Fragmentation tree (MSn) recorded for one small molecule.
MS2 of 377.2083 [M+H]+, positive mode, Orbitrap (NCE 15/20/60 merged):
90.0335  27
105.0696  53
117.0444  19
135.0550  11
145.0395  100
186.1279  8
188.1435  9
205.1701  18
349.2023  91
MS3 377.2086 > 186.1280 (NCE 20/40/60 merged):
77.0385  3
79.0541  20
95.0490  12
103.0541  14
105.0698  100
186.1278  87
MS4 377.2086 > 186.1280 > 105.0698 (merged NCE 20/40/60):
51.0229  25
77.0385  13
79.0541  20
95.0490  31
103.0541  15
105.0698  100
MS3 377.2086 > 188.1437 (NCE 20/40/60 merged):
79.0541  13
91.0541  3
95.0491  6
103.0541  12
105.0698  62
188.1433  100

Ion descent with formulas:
C21H25N6O+ -(C8H9N5O)-> C13H16N+ -(C5H7N)-> C8H9+
C21H25N6O+ -(C8H7N5O)-> C13H18N+
FORMULA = C21H24N6O
SMILES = O=C(NCC1CCN(CCc2ccccc2)C1)c1ccc(-n2cnnn2)cc1
